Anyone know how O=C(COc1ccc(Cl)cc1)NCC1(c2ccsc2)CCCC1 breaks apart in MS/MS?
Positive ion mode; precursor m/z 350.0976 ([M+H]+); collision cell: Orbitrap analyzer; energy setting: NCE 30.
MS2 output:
mz:350.097 int:0.03 C18H21ClNO2S+, mz:279.070 int:0.15 C17H13NOS+, mz:266.094 int:0.04 C14H17ClNO2+, mz:198.032 int:0.03 C9H9ClNO2+, mz:186.031 int:0.24 C8H9ClNO2+, mz:165.073 int:0.28 C10H13S+, mz:156.985 int:0.15, mz:141.010 int:0.17 C7H6ClO+, mz:114.091 int:0.05, mz:97.010 int:1.00 C5H5S+, mz:81.070 int:0.18 C6H9+
